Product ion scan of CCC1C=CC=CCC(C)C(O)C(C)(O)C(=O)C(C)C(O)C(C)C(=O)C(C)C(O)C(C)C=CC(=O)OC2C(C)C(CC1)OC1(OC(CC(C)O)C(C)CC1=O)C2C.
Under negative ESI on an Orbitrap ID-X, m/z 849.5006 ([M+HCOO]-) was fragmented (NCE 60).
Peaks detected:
57.0342(105),
65.0392(50),
68.9979(95),
71.0135(183),
81.0342(296),
83.0498(41),
87.0447(38),
99.0448(107),
101.0604(100),
107.0499(39),
109.0291(1000),
113.0605(410),
121.0656(41),
125.0604(40),
125.0967(69),
127.0761(95),
129.0554(39),
135.0812(325),
141.0555(36),
153.0916(110)
